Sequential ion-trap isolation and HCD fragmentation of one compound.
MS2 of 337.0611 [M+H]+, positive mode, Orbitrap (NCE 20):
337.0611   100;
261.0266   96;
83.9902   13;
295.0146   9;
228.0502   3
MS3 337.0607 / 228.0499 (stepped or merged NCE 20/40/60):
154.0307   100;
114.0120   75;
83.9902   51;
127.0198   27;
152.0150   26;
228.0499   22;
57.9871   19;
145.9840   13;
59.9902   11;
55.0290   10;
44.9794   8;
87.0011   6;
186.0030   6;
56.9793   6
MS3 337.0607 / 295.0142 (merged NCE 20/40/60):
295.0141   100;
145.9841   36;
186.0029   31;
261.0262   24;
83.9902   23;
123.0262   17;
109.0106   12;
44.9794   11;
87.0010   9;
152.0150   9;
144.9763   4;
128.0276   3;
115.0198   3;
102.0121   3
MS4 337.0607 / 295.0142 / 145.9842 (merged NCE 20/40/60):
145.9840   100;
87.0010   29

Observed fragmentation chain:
C14H17N4S3+, minus C6H5S gives C8H12N4S2+
C14H17N4S3+, minus C3H6 gives C11H11N4S3+
Formula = C14H16N4S3
Smiles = CC(C)SCc1nnc2sc(CSc3ccccc3)nn12
